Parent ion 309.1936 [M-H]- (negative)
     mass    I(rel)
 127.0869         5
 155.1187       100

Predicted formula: C15H26N4O3. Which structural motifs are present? amide; urea. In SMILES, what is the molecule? C1CCCC(NC(=O)CNC(=O)NCCNC(=O)C2CC2)C1. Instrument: Bruker timsTOF Pro 2. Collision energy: 40 eV. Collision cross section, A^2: 177.6.
